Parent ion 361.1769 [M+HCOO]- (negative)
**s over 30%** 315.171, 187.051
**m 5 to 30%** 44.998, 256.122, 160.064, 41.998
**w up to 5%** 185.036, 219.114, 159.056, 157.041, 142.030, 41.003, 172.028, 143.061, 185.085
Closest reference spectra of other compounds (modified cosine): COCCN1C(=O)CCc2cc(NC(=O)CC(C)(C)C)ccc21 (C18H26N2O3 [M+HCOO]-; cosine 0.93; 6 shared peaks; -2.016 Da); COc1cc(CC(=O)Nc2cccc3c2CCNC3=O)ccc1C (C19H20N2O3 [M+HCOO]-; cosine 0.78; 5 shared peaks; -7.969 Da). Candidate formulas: C18H24N2O3 (0.0 ppm), C12H25N6O2P (+3.3 ppm), C11H21FN8O2 (+4.9 ppm); 14 CHNOPSFCl formulas within 5 ppm. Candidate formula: C18H24N2O3. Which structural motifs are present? amide; lactam; methoxy; benzene ring. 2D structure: COCCN1C(=O)CCc2cc(NC(=O)C3CCCC3)ccc21. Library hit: N-[1-(2-METHOXYETHYL)-2-OXO-1,2,3,4-TETRAHYDROQUINOLIN-6-YL]CYCLOPENTANECARBOXAMIDE. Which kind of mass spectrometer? Orbitrap ID-X, MSn scans merged into one pseudo-MS2. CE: merged NCE 15/20/40/60.
